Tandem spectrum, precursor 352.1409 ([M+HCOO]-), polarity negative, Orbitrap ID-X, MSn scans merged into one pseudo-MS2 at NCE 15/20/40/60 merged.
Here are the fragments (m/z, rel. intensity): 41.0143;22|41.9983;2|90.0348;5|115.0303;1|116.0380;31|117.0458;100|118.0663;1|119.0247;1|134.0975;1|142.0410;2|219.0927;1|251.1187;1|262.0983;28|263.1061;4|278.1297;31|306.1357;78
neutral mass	307.1433
precursor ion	C18H18N5O3-
fragments	306.1357 C17H16N5O-; 90.0348 C6H4N-
neutral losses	CH2O2 (formic acid from the adduct) to 306.1357
diagnostic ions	41.9983 = cyanate
formula	C17H17N5O
rdbe	12
groups	amide, benzene ring
smiles	CC(C)c1ccc(NC(=O)c2cccc(-n3cnnn3)c2)cc1
